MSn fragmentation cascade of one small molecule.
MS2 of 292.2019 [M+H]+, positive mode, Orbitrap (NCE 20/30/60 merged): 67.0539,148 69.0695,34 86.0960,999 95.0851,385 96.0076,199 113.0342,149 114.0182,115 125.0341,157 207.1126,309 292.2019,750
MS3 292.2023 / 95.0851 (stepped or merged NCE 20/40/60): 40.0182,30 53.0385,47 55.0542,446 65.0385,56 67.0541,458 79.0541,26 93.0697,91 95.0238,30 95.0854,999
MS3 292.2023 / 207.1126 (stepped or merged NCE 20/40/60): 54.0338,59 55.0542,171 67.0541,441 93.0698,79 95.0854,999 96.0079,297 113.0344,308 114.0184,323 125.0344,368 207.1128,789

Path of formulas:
C16H26N3O2+, minus C9H15N3O2 gives C7H11+
C16H26N3O2+, minus C5H11N gives C11H15N2O2+
Which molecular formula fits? C16H25N3O2. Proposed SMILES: c1conc1C(=O)NCC1(N2CCCCC2)CCCCC1.
